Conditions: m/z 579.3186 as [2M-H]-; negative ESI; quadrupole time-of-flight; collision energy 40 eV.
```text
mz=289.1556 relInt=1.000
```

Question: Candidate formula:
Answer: C16H22N2O3
Question: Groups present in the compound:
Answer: amide; alcohol; pyridine; pyrrolidine
Question: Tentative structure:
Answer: O=C(CCc1ccc(=O)[nH]c1)N1CCC(O)C12CCCC2
